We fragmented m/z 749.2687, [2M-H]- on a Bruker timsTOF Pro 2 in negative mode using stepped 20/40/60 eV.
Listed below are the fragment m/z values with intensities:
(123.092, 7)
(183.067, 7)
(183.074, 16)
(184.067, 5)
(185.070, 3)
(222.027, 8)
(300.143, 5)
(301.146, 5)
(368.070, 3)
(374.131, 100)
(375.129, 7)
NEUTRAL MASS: 375.1365
FORMULA: C17H21N5O3S
PRECURSOR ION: C34H41N10O6S2-
FRAGMENTS: 184.067 C6H10N5S-
SMILES: COC(=O)c1cccc(NC(=O)CSc2nnnn2C2CCCCC2)c1
NAME: methyl 3-{2-[(1-cyclohexyl-1H-1,2,3,4-tetrazol-5-yl)sulfanyl]acetamido}benzoate
